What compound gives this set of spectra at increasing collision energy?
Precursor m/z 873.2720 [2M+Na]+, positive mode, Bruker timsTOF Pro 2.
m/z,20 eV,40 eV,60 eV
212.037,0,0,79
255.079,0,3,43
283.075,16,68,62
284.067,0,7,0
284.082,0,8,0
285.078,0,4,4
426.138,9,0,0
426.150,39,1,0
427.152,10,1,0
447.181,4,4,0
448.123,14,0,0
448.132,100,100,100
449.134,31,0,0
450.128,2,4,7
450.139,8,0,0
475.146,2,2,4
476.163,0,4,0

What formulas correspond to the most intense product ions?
283.075 C12H15N2O4S+; 212.037 C9H10NO3S+
Formula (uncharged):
C22H23N3O4S
Suggested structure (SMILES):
CN(CC(=O)Nc1cccc2ccccc12)C(=O)c1cccc(S(=O)(=O)N(C)C)c1
